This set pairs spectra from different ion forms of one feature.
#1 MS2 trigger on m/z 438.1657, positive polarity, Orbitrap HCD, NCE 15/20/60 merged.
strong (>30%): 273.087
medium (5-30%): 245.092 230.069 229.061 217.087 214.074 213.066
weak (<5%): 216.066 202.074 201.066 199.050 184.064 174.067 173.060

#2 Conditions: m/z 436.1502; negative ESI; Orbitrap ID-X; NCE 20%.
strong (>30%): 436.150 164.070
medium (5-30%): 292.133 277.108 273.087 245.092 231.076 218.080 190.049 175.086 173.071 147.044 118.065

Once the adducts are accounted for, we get 437.1584 from 438.1657 as [M+H]+, 437.1575 from 436.1502 as [M-H]-.
Formula: C23H23N3O6. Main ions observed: from the [M+H]+ precursor, 273.087 C14H13N2O4+; 245.092 C13H13N2O3+; 229.061 C12H9N2O3+; 214.074 C12H10N2O2+; 213.066 C12H9N2O2+. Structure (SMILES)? COc1ccc(-c2ccc(=O)n(CC(=O)NC(Cc3ccccc3)C(=O)O)n2)cc1OC.
